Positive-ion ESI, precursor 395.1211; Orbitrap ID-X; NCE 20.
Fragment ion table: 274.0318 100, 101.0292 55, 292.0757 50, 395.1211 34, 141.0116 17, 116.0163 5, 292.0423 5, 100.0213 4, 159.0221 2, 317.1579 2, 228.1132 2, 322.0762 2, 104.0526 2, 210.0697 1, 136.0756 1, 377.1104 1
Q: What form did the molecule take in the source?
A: [M+H]+
Q: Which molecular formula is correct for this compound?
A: C17H22N4O3S2
Q: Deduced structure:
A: Cc1cc(C)cc(NC(=O)c2cn(C)nc2S(=O)(=O)N2CCSCC2)c1
Q: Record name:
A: N-(3,5-DIMETHYLPHENYL)-1-METHYL-3-(THIOMORPHOLINE-4-SULFONYL)-1H-PYRAZOLE-4-CARBOXAMIDE
